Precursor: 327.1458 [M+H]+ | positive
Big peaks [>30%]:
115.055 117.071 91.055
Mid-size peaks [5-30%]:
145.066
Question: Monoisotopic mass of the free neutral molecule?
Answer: 326.1379
Question: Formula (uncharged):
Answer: C17H18N4O3
Question: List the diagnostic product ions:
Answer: 91.055 = benzyl/tropylium
Question: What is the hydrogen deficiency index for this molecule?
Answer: 11
Question: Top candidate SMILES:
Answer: Cc1nnc2n1CC(C(=O)O)N(C(=O)c1cccc3c1CCC3)C2
Question: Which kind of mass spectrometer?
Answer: Bruker timsTOF Pro 2
Question: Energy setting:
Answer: 60 eV
Question: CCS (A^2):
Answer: 179.3
